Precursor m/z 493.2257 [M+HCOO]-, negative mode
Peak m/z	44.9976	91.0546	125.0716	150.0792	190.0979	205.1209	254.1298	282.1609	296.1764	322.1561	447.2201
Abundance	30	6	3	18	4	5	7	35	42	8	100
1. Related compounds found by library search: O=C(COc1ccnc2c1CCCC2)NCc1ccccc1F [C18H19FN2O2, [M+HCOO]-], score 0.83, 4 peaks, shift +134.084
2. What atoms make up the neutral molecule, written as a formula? C26H29FN4O2
3. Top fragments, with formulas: 447.2201 C26H28FN4O2-, 322.1561 C19H20N3O2-, 296.1764 C18H22N3O-, 282.1609 C17H20N3O-, 254.1298 C15H16N3O-, 190.0979 C10H12N3O-, 150.0792 C8H10N2O-, 91.0546 C7H7-
4. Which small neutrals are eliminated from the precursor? CH2O2 (formic acid from the adduct) to 447.2201
5. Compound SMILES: CC(C)c1nc2c(c(=O)n1CC(=O)NCc1ccc(F)cc1)CCN(Cc1ccccc1)C2
6. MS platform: Orbitrap ID-X
7. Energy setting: stepped or merged NCE 15/20/60
